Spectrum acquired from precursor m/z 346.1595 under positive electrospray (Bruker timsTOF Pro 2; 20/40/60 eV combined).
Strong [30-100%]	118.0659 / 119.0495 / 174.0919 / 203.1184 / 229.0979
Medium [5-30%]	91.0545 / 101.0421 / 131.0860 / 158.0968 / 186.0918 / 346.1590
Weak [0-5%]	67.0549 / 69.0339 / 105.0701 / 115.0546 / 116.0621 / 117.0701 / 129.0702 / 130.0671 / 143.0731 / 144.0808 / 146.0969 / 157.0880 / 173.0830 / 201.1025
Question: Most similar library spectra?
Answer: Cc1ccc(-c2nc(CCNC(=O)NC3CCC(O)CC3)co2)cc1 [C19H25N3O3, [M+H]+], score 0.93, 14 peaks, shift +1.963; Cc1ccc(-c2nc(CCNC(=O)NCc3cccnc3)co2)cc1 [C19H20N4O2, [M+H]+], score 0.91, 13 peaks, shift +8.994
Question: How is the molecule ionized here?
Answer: [M+H]+
Question: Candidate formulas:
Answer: C18H23N3O2S (+3.3 ppm), C12H25F2N3O4S (-3.4 ppm), C13H29FNO4PS (-4.8 ppm); 57 CHNOPSFCl formulas within 10 ppm
Question: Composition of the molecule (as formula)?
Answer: C18H23N3O2S
Question: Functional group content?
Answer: urea; thioether; benzene ring
Question: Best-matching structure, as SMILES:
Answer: Cc1ccc(-c2nc(CCNC(=O)NC3CCSCC3)co2)cc1
Question: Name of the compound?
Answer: 3-{2-[2-(4-methylphenyl)-1,3-oxazol-4-yl]ethyl}-1-(thian-4-yl)urea
